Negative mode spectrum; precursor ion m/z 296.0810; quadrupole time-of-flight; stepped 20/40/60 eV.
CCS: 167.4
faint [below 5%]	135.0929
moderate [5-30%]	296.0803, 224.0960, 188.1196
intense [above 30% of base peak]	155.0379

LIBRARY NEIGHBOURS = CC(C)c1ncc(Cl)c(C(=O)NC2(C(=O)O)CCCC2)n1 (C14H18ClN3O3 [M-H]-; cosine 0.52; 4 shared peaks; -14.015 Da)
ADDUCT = [M-H]-
FORMULA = C13H16ClN3O3
SMILES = CC(C)c1ncc(Cl)c(C(=O)N2CCCC2C(=O)O)n1
